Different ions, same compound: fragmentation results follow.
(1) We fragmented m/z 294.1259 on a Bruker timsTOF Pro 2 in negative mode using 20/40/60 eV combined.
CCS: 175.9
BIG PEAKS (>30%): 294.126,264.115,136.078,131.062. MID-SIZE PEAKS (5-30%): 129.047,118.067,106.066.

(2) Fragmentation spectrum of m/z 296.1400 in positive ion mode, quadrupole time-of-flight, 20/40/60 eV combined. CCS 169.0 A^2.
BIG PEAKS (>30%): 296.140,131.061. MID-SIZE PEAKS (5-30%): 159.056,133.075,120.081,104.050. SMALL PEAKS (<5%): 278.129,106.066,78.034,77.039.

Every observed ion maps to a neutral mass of 295.1332 from 294.1259 as [M-H]-; 295.1327 from 296.1400 as [M+H]+.
FORMULA: C17H17N3O2
FRAGMENTS: from the [M+H]+ precursor, 159.056 C9H7N2O+, 133.075 C8H9N2+, 131.061 C8H7N2+, 120.081 C8H10N+, 104.050 C7H6N+
SMILES: O=C(Cc1c[nH]c2ncccc12)Nc1ccc(CCO)cc1
